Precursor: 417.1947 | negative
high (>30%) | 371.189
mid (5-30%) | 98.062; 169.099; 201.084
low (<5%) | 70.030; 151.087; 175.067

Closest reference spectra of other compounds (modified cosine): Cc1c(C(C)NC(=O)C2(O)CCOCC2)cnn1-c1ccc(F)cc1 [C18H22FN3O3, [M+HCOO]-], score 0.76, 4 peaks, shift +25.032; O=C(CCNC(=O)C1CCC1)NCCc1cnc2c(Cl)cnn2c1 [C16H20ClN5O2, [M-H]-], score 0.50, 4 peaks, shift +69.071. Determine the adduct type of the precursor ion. [M+HCOO]-. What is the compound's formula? C20H25FN4O2. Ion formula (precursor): C21H26FN4O4-. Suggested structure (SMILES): Cc1c(C(C)NC(=O)CCNC(=O)C2CC2C)cnn1-c1ccc(F)cc1. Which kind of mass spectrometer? Bruker timsTOF Pro 2. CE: 20/40/60 eV combined. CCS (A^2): 196.8.
